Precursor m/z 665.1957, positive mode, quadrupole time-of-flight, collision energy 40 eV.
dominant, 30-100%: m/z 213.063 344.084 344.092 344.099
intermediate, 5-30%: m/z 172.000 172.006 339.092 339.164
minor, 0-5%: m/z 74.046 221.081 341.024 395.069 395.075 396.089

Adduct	[2M+Na]+
Formula	C16H19NO4S
Precursor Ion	C32H38N2NaO8S2+
Smiles	COc1ccc(C(C)C)cc1S(=O)(=O)Nc1cccc(O)c1
